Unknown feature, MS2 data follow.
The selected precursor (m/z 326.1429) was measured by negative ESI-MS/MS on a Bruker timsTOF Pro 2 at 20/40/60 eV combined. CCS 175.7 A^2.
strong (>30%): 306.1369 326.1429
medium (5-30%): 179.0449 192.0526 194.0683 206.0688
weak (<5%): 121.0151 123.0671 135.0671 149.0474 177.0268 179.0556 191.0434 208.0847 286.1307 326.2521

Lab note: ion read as [M-H]-, so M = 326.1429 + 1.0073 = 327.1502 Da.
Taking C14H19F2N5O2 from the 35 candidates at 10 ppm (-1.5 ppm error, RDBE 7).
Main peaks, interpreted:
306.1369 C14H17FN5O2-, loss of hydrogen fluoride (FH)
206.0688 C8H8N5O2-, loss of C6H10F2
194.0683 C7H8N5O2-, loss of C7H10F2
192.0526 C7H6N5O2-, loss of C7H12F2
179.0449 C6H5N5O2-, loss of C8H13F2
Candidate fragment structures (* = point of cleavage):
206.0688 *CNc1nc2c(c(=O)[nH]c(=O)n2C)n1C
194.0683 *Nc1nc2c(c(=O)[nH]c(=O)n2C)n1C
192.0526 *Nc1nc2c(c(=O)[nH]c(=O)n2C)n1C
Hence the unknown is Cn1c(NCC2CCCCC2(F)F)nc2c1c(=O)[nH]c(=O)n2C, corresponding to C14H19F2N5O2.
Stereo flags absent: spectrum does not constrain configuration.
